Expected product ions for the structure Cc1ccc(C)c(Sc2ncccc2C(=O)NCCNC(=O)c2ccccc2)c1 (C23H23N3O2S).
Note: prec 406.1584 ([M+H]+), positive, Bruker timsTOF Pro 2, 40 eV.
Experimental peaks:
S >30%: 148.0762, 242.0641 | M 5-30%: 105.0342 | W <5%: 178.0440, 179.0300, 210.0915, 214.0692, 227.0404
